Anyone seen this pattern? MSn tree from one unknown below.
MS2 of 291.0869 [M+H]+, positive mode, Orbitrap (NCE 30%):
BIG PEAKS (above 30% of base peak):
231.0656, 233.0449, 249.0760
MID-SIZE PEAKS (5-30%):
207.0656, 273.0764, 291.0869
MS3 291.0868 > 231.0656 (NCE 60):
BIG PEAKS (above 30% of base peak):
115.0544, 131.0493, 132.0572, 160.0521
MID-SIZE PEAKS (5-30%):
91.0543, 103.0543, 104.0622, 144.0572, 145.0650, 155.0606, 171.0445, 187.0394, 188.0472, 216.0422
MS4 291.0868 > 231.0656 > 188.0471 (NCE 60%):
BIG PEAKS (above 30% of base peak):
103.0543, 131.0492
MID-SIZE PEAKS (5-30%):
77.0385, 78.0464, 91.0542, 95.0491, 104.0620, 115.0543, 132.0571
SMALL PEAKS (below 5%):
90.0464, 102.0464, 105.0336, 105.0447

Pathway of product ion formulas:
C15H15O6+ -(C2H4O2)-> C13H11O4+ -(C2H3O)-> C11H8O3+
Give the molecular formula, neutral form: C15H14O6. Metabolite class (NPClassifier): Polyketides > Naphthalenes. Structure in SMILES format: COc1cc(O)cc2cc3c(c(O)c12)C(=O)CC(C)(O)O3. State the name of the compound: O8-Demethylfonsecin B. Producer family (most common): Trichocomaceae.
